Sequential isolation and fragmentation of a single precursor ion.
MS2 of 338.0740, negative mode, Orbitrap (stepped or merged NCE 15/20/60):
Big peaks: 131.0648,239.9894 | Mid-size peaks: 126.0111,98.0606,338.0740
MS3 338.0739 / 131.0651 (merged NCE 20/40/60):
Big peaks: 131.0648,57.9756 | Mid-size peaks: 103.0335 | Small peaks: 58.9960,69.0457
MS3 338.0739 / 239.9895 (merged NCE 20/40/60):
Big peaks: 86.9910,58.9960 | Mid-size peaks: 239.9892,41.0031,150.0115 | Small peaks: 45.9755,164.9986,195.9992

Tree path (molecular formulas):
C15H17ClN3O2S-, minus C10H6ClNO2 gives C5H11N2S-
C15H17ClN3O2S-, minus C5H10N2 gives C10H7ClNO2S-
ADDUCT	[M-H]-
FORMULA	C15H18ClN3O2S
SMILES	CCN=C1SC(C(=O)Nc2ccc(Cl)cc2)CC(=O)N1CC
